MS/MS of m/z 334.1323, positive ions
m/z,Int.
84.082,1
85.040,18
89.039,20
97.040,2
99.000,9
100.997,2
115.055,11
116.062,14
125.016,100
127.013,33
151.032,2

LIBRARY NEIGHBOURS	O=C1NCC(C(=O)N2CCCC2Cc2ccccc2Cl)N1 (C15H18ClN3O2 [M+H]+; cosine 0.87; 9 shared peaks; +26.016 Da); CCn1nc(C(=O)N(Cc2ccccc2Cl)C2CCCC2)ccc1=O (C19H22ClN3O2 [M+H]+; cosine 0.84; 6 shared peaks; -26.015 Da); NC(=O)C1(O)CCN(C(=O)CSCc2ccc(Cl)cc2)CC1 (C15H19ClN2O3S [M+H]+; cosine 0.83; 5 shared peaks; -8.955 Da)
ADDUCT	[M+H]+
CANDIDATE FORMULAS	C10H19F4N5OS (+1.1 ppm), C17H20ClN3O2 (+1.9 ppm), C10H16F5N5O2 (+7.8 ppm); 59 CHNOPSFCl formulas within 10 ppm
FORMULA	C17H20ClN3O2
SMILES	Cc1noc(C(C)C)c1NC(=O)N1CCC1c1ccc(Cl)cc1
NAME	2-(4-chlorophenyl)-N-[3-methyl-5-(propan-2-yl)-1,2-oxazol-4-yl]azetidine-1-carboxamide
INSTRUMENT	Bruker timsTOF Pro 2
COLLISION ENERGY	60 eV
CCS	176.3
